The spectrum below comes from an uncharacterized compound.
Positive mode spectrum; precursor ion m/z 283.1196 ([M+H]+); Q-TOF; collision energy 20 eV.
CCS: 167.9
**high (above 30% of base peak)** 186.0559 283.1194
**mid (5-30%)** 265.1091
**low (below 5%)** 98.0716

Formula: C15H14N4O2
Smiles: Cc1c(C(=O)Nc2cnn(C)c2)c(O)nc2ccccc12
